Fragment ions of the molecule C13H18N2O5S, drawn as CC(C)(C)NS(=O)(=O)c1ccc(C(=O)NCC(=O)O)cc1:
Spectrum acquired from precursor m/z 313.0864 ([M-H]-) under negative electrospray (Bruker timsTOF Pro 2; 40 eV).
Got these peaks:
INTENSE, over 30%: [136.0435 [C4H10NO2S-]	139.9933 [C6H4O2S-]	212.0751 [C10H14NO2S-]]
FAINT, up to 5%: [76.0315 [C6H4-]	120.0117 [C3H6NO2S-]	135.0355 [C4H9NO2S-]	214.0909 [C10H16NO2S-]]
CCS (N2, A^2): 184.6
